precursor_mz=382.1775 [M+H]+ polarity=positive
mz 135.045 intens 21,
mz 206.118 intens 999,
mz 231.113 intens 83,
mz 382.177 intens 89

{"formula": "C21H23N3O4", "smiles": "COc1ccc(-c2nc(CN3CCc4cc(OC)c(OC)cc4C3)no2)cc1", "instrument": "Bruker timsTOF Pro 2", "collision_energy": "20 eV"}
